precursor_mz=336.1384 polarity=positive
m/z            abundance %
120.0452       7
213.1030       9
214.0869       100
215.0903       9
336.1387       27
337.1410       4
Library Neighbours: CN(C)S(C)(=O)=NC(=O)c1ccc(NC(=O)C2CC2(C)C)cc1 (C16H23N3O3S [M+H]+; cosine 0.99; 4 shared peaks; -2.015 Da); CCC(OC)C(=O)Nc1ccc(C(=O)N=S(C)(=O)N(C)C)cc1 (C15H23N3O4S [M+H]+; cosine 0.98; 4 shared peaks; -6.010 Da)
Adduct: [M+H]+
Neutral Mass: 335.1304
Candidate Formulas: C16H21N3O3S (+2.3 ppm), C15H24Cl2FN3 (-6.0 ppm), C13H23Cl2N5O (+9.4 ppm); 60 CHNOPSFCl formulas within 10 ppm
Formula: C16H21N3O3S
Fragments: 214.0869 C13H12NO2+; 120.0452 C7H6NO+
Smiles: C#CCCCC(=O)Nc1ccc(C(=O)N=S(C)(=O)N(C)C)cc1
Name: N-[(dimethylamino)(methyl)oxo-lambda6-sulfanylidene]-4-(hex-5-ynamido)benzamide
Instrument: Bruker timsTOF Pro 2
Collision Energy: 20 eV
Ccs: 186.4
